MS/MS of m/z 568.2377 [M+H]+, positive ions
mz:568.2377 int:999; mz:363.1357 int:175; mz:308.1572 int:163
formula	C32H30FN5O4
precursor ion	C32H31FN5O4+
smiles	N#Cc1ccc(N2CCN(Cc3ccc(COc4cccc5c4CN(C4CCC(=O)NC4=O)C5=O)cc3)CC2)c(F)c1
name	Mezigdomide
instrument	Orbitrap ID-X
collision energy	NCE 20
